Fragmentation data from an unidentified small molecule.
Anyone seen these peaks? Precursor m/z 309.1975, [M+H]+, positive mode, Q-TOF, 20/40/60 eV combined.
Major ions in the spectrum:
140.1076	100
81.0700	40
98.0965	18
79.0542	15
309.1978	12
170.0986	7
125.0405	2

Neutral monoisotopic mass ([M+H]+): 309.1975 - 1.0073 = 308.1902 Da
15 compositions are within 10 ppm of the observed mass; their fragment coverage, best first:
C17H25FN2O2 +0.7 ppm, 100%
C10H25FN8S -1.5 ppm, 100%
C17H28N2OS -6.5 ppm, 100%
Fragments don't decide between C17H25FN2O2 and C10H25FN8S here. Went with C17H25FN2O2 (+0.7 ppm, RDBE 6).
Fragments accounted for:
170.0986 C9H13FNO+, loss of C8H13NO
140.1076 C8H14NO+, loss of C9H12FNO
98.0965 C6H12N+, loss of C11H14FNO2
81.0700 C6H9+, loss of C11H17FN2O2
79.0542 C6H7+, loss of C11H19FN2O2
Substructure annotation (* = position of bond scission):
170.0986 *NC(C)COc1ccc(F)cc1
140.1076 *C1CCC(NC(C)=O)CC1
81.0700 *C1CCC(*)CC1
All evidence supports C17H25FN2O2 with the connectivity CC(=O)NC1CCC(NC(C)COc2ccc(F)cc2)CC1.
